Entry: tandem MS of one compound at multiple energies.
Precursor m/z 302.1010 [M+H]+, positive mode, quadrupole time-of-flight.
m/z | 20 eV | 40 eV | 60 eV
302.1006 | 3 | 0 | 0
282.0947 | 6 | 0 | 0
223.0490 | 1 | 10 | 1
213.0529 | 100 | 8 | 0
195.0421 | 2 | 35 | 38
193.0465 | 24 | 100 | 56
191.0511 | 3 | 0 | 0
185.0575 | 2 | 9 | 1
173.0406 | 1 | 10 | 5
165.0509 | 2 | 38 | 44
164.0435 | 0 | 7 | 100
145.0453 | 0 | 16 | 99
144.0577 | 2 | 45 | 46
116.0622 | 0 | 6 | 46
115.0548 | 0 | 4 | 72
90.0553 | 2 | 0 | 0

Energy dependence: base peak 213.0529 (C11H8F3O+) at low CE -> 164.0435 (C10H6F2+) at high CE.
Major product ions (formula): 213.0529 C11H8F3O+; 195.0421 C11H6F3+; 165.0509 C10H7F2+; 164.0435 C10H6F2+; 145.0453 C10H6F+; 116.0622 C9H8+
Top-ranked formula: C14H14F3NO3
Assigned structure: CN(CC(=O)O)C(=O)C1CC1c1ccccc1C(F)(F)F
